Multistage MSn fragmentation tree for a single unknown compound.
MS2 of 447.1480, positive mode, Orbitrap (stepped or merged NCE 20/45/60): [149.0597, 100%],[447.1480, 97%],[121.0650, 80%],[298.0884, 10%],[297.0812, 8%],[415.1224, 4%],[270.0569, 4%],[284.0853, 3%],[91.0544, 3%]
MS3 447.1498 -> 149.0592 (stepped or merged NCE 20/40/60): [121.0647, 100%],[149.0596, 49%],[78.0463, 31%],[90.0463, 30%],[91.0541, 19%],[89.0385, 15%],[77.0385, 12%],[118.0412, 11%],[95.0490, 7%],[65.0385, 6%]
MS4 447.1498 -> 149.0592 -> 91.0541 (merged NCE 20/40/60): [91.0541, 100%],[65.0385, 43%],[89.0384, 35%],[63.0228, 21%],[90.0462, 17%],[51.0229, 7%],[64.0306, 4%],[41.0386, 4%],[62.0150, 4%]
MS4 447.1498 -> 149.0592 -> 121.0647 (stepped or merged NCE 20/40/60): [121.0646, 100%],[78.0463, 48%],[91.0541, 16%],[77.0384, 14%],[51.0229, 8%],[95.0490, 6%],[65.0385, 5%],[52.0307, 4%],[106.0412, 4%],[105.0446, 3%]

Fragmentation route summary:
C24H23N4O3S+ -(C15H14N4OS)-> C9H9O2+ -(C2H2O2)-> C7H7+
C24H23N4O3S+ -(C15H14N4OS)-> C9H9O2+ -(CO)-> C8H9O+
1. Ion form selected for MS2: [M+H]+
2. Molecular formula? C24H22N4O3S
3. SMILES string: COC(=O)c1ccc(Cn2nc(-c3ccccc3)c3sc(N4CCCC4)nc3c2=O)cc1
